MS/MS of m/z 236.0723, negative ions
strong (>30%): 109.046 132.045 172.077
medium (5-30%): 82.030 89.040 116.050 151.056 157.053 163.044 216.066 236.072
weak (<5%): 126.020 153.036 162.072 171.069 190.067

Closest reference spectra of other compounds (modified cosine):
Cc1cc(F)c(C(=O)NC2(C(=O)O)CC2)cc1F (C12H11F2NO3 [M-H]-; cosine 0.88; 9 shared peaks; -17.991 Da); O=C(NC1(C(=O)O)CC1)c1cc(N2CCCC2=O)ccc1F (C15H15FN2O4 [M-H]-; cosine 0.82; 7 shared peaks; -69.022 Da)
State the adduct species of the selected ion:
[M-H]-
Candidate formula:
C12H12FNO3
Q: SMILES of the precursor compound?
Cc1ccc(F)c(C(=O)NC2(C(=O)O)CC2)c1
Which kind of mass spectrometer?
Orbitrap ID-X
Which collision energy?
45% (normalized)
